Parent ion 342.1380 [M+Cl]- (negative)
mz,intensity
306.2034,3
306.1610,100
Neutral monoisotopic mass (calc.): 307.1685
Candidate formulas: C19H21N3O (+0.4 ppm), C9H19F2N9O (+1.7 ppm), C11H25N5O3S (+2.6 ppm); 8 CHNOPSFCl formulas within 5 ppm
Formula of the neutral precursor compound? C19H21N3O
Interpreted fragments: 306.1610 C19H20N3O-
Which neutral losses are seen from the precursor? ClH (hydrogen chloride) to 306.1610
2D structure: CCCC(=O)Nc1cc(-c2nc3ccc(C)cc3[nH]2)ccc1C
Any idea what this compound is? N-[2-METHYL-5-(6-METHYL-1H-1,3-BENZODIAZOL-2-YL)PHENYL]BUTANAMIDE
MS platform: Orbitrap ID-X
CE: 15% (normalized)
